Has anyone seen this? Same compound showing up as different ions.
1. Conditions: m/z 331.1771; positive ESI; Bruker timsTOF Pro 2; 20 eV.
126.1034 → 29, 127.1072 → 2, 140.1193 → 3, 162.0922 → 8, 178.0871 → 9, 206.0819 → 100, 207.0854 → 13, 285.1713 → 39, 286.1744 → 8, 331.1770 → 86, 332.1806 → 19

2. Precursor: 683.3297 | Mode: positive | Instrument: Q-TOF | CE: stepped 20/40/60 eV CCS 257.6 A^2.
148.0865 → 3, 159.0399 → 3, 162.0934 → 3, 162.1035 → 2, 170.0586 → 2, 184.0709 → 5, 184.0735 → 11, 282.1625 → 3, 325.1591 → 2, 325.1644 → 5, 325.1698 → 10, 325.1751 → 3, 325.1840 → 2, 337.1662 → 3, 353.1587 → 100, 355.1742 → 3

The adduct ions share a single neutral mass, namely 330.1698 from 331.1771 as [M+H]+; 330.1702 from 683.3297 as [2M+Na]+.
Q: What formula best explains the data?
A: C17H22N4O3
Q: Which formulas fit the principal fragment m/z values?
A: from the [M+H]+ precursor, 285.1713 C16H21N4O+, 206.0819 C11H12NO3+, 178.0871 C10H12NO2+, 162.0922 C10H12NO+, 126.1034 C6H12N3+
Q: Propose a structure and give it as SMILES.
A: CC(C)Cn1ncnc1CN1CCOc2ccccc2C1C(=O)O
Q: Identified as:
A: 4-{[1-(2-methylpropyl)-1H-1,2,4-triazol-5-yl]methyl}-2,3,4,5-tetrahydro-1,4-benzoxazepine-5-carboxylic acid
